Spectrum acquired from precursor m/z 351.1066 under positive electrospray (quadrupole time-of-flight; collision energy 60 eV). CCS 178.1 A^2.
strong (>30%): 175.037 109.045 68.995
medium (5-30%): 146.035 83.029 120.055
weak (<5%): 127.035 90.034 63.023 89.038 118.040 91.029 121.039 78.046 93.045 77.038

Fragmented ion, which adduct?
[M+H]+
Which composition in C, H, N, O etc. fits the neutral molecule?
C16H13F3N4O2
Groups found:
amide; benzene ring; pyrazole; trifluoromethyl
What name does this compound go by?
N-methyl-N-{[4-(trifluoromethoxy)phenyl]methyl}pyrazolo[1,5-b]pyridazine-3-carboxamide
2D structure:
CN(Cc1ccc(OC(F)(F)F)cc1)C(=O)c1cnn2ncccc12
